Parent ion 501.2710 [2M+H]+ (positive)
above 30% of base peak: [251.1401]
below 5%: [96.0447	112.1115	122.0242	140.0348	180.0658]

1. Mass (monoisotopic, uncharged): 250.1317
2. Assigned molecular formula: C13H18N2O3
3. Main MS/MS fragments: 251.1401 C13H19N2O3+, 122.0242 C6H4NO2+, 112.1115 C7H14N+
4. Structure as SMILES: C(=O)(c1cc[nH]c(=O)c1)N1CC(C)(C)OCC1C
5. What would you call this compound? 4-[(5S)-2,2,5-trimethylmorpholine-4-carbonyl]-1,2-dihydropyridin-2-one
6. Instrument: Bruker timsTOF Pro 2
7. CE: 20/40/60 eV combined
8. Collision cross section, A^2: 226.9
